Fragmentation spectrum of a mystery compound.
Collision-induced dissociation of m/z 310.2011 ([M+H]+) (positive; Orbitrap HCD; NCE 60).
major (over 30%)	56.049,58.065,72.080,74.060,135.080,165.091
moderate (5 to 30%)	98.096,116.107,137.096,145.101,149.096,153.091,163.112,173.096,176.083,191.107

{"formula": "C17H27NO4", "name": "Metipranolol", "smiles": "CC(=O)Oc1c(C)cc(OCC(O)CNC(C)C)c(C)c1C"}
